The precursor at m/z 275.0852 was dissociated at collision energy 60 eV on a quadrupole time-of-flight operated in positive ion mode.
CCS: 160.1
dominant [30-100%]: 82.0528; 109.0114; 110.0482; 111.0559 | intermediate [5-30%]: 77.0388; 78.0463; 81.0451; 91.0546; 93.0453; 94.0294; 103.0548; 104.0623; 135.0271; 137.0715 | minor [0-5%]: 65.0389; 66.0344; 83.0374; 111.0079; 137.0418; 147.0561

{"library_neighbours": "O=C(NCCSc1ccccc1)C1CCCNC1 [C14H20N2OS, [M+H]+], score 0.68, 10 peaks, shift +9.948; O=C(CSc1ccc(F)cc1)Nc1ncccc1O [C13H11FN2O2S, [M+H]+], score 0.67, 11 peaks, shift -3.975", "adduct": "[M+H]+", "candidate_formulas": "C8H13F3N2O5 (+1.0 ppm), C14H14N2O2S (+1.2 ppm), C6H10F4N6O2 (-8.1 ppm); 42 CHNOPSFCl formulas within 10 ppm", "formula": "C14H14N2O2S", "smiles": "CC(Sc1ccccc1)C(=O)Nc1ncccc1O"}
